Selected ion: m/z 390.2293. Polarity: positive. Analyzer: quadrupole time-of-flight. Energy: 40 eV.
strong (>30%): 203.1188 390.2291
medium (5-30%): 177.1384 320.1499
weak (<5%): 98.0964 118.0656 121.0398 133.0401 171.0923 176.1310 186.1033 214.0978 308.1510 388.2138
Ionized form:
[M+H]+
What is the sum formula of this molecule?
C23H27N5O
What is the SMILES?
Cc1nn(-c2ccccc2)c(C)c1NC(=O)c1ccc(N2CCCCCC2)nc1
